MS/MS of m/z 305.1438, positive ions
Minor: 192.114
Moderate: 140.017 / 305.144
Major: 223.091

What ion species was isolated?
[M+H]+
Exact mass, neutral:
304.1358
So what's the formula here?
C15H20N4OS
Deduce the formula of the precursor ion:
C15H21N4OS+
Enter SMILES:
Cc1cnn(CC2CCCN2C(=O)c2sc(C)nc2C)c1
Instrument:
Bruker timsTOF Pro 2
Energy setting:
20 eV
CCS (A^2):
172.0
